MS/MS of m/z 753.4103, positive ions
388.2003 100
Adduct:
[2M+Na]+
MONOISOTOPIC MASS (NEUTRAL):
365.2103
What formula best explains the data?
C22H27N3O2
MS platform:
Bruker timsTOF Pro 2
Energy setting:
40 eV
Collision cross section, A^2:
269.4
